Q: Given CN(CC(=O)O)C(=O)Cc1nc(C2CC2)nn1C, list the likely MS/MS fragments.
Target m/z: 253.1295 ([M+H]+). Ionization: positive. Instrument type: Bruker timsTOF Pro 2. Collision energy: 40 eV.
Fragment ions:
mz: [68.0505, 94.0659, 95.0611, 96.0688, 109.0767, 121.0643, 136.0513, 136.0878, 164.0826, 182.0931]
int: [0.080, 0.129, 0.284, 0.274, 0.049, 0.046, 0.079, 1.000, 0.464, 0.060]
Collision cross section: 157.9
